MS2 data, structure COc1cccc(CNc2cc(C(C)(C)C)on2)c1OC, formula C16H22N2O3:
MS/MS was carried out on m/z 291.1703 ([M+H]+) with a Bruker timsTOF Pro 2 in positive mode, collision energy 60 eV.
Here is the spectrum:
135.0448	100	C8H7O2+
91.0548	41	C7H7+
136.0523	39	C8H8O2+
77.0396	7	C6H5+
78.0471	4	C6H6+
105.0342	3	C7H5O+
65.0398	3
79.0549	2	C6H7+
Ion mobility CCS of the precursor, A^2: 171.1
